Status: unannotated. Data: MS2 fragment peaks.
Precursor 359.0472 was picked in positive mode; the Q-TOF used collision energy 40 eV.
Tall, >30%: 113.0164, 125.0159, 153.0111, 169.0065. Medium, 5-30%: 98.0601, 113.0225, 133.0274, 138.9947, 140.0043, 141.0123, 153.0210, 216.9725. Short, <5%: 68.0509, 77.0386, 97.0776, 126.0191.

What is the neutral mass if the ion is [M+H]+? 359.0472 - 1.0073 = 358.0399 Da.
Formula: C14H15ClN2O5S, +2.5 ppm, RDBE 8 (one of 162 candidates at 10 ppm).
Product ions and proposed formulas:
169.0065 C6H5N2O2S+, loss of C8H11ClO3
153.0111 C6H5N2OS+, loss of C8H11ClO4
138.9947 C7H4ClO+, loss of C7H12N2O4S
125.0159 C7H6Cl+, loss of C7H10N2O5S; chlorobenzyl
113.0164 C4H5N2S+, loss of C10H11ClO5
Observed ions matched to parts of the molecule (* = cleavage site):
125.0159 *c1cc(Cl)cc(*)c1C
Answer: C14H15ClN2O5S, Cc1c(C(=O)O)cc(Cl)cc1S(=O)(=O)N1CC(=O)N(C2CC2)C1
